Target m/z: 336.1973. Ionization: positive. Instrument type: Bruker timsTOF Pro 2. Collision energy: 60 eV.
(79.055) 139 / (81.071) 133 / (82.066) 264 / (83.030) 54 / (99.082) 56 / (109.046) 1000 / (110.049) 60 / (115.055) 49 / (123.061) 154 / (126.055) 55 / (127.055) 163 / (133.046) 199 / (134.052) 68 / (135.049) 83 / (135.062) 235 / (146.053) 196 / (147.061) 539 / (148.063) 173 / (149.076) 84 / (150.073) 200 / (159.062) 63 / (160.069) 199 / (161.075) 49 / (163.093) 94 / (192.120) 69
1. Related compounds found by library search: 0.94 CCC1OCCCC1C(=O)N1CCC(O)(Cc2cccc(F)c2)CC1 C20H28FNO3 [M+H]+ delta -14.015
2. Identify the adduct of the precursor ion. [M+H]+
3. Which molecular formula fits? C19H26FNO3
4. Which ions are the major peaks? 160.069 C11H9F+, 150.073 C9H9FN+, 147.061 C10H8F+, 146.053 C10H7F+, 135.062 C9H8F+, 133.046 C9H6F+, 109.046 C7H6F+, 82.066 C5H8N+
5. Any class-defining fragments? 109.046 = fluorobenzyl
6. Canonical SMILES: CC1OCCCC1C(=O)N1CCC(O)(Cc2cccc(F)c2)CC1
